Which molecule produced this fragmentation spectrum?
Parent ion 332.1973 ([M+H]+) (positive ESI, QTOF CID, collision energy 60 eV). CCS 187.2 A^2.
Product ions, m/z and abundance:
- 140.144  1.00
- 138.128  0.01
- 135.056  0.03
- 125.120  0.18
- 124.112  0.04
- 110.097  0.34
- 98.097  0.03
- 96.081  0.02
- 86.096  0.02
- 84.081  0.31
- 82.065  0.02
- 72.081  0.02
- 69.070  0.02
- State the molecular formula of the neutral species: C18H25N3O3
- Identify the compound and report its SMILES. CC(C)C(C(=O)Nc1ccc2c(c1)NC(=O)CO2)N1CCCCC1
